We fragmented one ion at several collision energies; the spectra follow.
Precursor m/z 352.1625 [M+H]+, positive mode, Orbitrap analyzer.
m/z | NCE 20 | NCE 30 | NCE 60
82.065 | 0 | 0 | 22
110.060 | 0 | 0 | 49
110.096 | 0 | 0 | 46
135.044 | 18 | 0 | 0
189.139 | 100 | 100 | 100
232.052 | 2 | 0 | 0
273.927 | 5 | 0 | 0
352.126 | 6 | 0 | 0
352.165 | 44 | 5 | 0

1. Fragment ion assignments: 189.139 C12H17N2+, 110.096 C7H12N+, 110.060 C6H8NO+, 82.065 C5H8N+
2. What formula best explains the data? C18H20F3N3O
3. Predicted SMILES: C1(COc2cccc(C(F)(F)F)n2)CCN(Cc2ccccn2)CC1
